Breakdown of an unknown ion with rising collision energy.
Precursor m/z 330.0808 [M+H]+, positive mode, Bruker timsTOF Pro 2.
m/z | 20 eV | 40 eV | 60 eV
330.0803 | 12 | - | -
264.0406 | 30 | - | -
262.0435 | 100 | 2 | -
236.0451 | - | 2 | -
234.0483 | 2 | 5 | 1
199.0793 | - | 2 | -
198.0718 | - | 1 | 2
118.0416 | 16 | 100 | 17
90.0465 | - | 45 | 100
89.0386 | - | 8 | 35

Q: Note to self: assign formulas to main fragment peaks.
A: 262.0435 C14H10ClFNO+; 89.0386 C7H5+
Q: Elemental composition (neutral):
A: C17H13ClFN3O
Q: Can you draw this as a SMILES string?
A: O=C(Nc1ccc(Cl)cc1F)c1ccc(Cn2cccn2)cc1
